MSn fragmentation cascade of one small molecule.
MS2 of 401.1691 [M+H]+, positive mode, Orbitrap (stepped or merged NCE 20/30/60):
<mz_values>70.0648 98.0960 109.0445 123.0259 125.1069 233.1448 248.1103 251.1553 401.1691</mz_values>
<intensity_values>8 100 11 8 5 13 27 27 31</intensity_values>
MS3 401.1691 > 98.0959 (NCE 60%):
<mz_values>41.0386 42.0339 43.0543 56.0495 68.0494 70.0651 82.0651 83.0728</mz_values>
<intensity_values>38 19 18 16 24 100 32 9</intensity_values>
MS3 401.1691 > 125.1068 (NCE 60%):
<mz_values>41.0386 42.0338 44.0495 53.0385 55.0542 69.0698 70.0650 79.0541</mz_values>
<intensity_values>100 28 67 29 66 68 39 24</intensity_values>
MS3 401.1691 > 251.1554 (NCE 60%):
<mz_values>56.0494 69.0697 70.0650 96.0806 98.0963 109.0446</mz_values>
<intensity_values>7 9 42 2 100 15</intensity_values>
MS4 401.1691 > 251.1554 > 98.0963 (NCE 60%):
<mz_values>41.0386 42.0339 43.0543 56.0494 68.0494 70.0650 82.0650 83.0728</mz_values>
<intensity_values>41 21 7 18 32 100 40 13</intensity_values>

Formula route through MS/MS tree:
C22H26FN2O2S+ -(C16H14FNO2S)-> C6H12N+
C22H26FN2O2S+ -(C15H13FO2S)-> C7H13N2+
C22H26FN2O2S+ -(C8H6OS)-> C14H20FN2O+ -(C8H8FNO)-> C6H12N+
Question: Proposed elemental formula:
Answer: C22H25FN2O2S
Question: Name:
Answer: N-[(3-FLUOROPHENYL)METHYL]-3-METHYL-1-[2-(PHENYLSULFANYL)ACETYL]PIPERIDINE-3-CARBOXAMIDE
Question: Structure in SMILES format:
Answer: c1cccc(SCC(=O)N2CCCC(C)(C(=O)NCc3cccc(F)c3)C2)c1
